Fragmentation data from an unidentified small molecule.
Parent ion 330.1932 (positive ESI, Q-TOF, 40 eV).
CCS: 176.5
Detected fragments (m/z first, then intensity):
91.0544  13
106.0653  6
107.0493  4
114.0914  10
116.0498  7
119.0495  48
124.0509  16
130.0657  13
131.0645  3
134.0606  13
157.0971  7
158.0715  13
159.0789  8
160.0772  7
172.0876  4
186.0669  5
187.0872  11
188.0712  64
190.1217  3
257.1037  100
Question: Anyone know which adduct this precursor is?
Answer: [M+H]+
Question: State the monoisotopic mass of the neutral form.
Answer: 329.1852
Question: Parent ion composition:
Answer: C17H24N5O2+
Question: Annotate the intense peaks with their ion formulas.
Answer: 257.1037 C13H13N4O2+; 188.0712 C11H10NO2+; 119.0495 C8H7O+
Question: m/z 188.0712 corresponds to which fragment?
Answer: C11H10NO2+
Question: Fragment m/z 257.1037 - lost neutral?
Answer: C4H11N
Question: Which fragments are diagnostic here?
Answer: 91.0544 = benzyl/tropylium
Question: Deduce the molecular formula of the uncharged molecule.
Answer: C17H23N5O2
Question: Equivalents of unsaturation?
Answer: 9
Question: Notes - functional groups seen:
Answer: amide, benzene ring
Question: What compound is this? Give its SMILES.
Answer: CCC(C)NC(=O)c1cccc(CNC(=O)CCn2cncn2)c1
